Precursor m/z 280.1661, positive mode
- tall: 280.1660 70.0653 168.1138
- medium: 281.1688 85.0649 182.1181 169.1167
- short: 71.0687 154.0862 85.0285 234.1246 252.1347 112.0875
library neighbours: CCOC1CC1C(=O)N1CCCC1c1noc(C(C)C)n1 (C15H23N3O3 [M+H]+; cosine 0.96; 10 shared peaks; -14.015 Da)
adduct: [M+H]+
formula: C14H21N3O3
fragments: 182.1181 C10H16NO2+; 168.1138 C8H14N3O+; 154.0862 C8H12NO2+; 85.0649 C5H9O+; 70.0653 C4H8N+
diagnostic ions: 70.0653 = pyrrolinium (proline/pyrrolidine immonium)
smiles: CCOC1CC1C(=O)N1CCCC1c1noc(CC)n1
name: 3-[1-(2-ethoxycyclopropanecarbonyl)pyrrolidin-2-yl]-5-ethyl-1,2,4-oxadiazole
instrument: Bruker timsTOF Pro 2
collision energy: stepped 20/40/60 eV
ccs: 164.7
